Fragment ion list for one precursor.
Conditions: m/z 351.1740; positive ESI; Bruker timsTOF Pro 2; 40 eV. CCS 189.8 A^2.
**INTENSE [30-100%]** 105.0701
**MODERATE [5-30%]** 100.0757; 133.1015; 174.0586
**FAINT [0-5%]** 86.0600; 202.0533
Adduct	[M+H]+
Neutral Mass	350.1664
Precursor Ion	C18H27N2O3S+
Fragments	174.0586 C7H12NO2S+, 133.1015 C10H13+, 105.0701 C8H9+, 100.0757 C5H10NO+
Diagnostic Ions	100.0757 = methylene-morpholinium
Formula	C18H26N2O3S
Rdbe	7
Groups	amide; thioether; benzene ring; morpholine
Smiles	CCC(NC(=O)CSCC(=O)N1CCOCC1)c1ccc(C)cc1
